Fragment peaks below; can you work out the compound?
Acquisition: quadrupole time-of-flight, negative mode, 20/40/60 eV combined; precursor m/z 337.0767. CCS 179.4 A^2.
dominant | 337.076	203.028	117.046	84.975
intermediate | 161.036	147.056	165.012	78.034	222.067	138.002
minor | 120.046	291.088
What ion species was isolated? [M-H]-. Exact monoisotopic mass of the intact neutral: 338.0837. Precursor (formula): C17H13N4O2S-. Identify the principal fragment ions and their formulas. 203.028 C10H7N2OS-, 117.046 C7H5N2-, 84.975 C3HOS-. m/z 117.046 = C7H5N2-. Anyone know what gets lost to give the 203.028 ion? C7H6N2O. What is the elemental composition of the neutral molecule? C17H14N4O2S. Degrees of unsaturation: 13. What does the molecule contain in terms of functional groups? amide; nitrile; thioether; benzene ring; pyridine. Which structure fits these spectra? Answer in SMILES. N#Cc1ccc(NC(=O)C2CSCN2C(=O)c2ccncc2)cc1. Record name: N-(4-cyanophenyl)-3-(pyridine-4-carbonyl)-1,3-thiazolidine-4-carboxamide.
